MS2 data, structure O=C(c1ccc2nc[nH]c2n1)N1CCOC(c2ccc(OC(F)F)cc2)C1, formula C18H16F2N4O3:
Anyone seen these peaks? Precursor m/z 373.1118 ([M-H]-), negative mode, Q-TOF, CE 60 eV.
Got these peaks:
<peaks>
91.0293,4%
116.0248,12% <C6H2N3->
117.0326,28% <C8H5O->
118.0405,100% <C6H4N3->
131.0481,4%
132.0563,3%
143.0363,2% <C7H3N4->
</peaks>
Ion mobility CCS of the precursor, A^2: 184.9
